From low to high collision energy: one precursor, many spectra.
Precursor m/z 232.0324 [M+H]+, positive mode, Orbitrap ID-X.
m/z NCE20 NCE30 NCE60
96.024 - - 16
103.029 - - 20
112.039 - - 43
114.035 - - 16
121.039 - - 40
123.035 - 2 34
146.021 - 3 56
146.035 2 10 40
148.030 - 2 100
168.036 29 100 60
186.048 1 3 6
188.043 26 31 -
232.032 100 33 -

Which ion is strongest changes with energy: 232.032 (C8H5F3N3O2+) at the low end, 148.030 (C7H3FN3+) at the high end.
fragments	188.043 C7H5F3N3+; 168.036 C7H4F2N3+; 148.030 C7H3FN3+; 146.035 C7H4N3O+; 103.029 C6H3N2+
formula	C8H4F3N3O2
smiles	O=C(O)c1nnc2c(C(F)(F)F)cccn12
name	8-(trifluoromethyl)-[1,2,4]triazolo[4,3-a]pyridine-3-carboxylic acid
